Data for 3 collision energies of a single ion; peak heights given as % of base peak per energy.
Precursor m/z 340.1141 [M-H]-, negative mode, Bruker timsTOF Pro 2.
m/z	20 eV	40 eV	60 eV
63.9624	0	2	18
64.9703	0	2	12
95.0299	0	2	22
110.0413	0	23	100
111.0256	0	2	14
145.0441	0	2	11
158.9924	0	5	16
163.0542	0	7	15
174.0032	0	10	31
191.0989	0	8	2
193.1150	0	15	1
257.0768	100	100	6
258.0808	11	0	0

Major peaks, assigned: 257.0768 C11H14FN2O2S-; 174.0032 C6H5FNO2S-; 163.0542 C5H11N2O2S-; 158.9924 C6H4FO2S-; 145.0441 C5H9N2OS-; 95.0299 C6H4F-; 64.9703 HO2S-; 63.9624 O2S-. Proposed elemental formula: C15H20FN3O3S. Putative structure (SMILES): O=S(=O)(NC1CCCN(C(=O)NCC=C)C1)c1cccc(F)c1.
